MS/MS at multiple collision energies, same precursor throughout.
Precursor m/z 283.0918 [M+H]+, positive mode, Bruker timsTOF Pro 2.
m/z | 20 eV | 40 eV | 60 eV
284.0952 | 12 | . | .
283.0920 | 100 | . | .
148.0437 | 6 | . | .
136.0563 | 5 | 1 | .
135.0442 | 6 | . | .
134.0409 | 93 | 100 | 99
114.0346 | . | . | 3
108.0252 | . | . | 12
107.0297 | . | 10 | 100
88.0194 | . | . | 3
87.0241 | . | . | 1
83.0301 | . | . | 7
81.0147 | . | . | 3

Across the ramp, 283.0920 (C13H16FN2O2S+) is the base peak at the low end and 107.0297 (C7H4F+) at the high end.
Q: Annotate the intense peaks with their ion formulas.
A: 134.0409 C8H5FN+, 107.0297 C7H4F+
Q: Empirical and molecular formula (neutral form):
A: C13H15FN2O2S
Q: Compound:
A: 2-[(1,1-dioxo-1lambda6,4-thiazepan-4-yl)methyl]-5-fluorobenzonitrile
Q: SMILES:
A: N#Cc1cc(F)ccc1CN1CCCS(=O)(=O)CC1
